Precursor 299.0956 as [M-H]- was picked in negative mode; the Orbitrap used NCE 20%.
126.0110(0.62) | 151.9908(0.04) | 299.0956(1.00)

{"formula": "C17H17ClN2O", "smiles": "c1cccc(C2CCN(C(=O)Nc3ccc(Cl)cc3)C2)c1", "name": "N-(4-chlorophenyl)-3-phenylpyrrolidine-1-carboxamide"}
